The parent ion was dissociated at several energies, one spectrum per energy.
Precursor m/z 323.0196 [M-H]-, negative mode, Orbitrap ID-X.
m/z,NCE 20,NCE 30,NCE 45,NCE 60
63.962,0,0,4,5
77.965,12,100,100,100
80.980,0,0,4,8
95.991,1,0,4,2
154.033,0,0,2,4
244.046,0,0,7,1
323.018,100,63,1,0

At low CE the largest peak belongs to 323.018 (C10H15N2O4S3-); by high CE, 77.965 (NO2S-) is largest.
fragments: 77.965 NO2S-
formula: C10H16N2O4S3
class: 2,3,5-trisubstituted thiophenes
smiles: CCNC1CC(C)S(=O)(=O)c2sc(S(N)(=O)=O)cc21
name: dorzolamide
